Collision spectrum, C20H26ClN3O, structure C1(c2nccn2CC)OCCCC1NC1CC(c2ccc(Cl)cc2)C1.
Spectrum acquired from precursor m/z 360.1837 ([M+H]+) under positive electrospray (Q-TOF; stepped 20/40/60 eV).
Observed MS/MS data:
>30%: 179.119, 360.184 [C20H27ClN3O+]
5-30%: 109.077 [C6H9N2+], 110.084 [C6H10N2+], 129.071 [C10H9+], 130.078 [C10H10+], 151.088, 165.047 [C10H10Cl+]
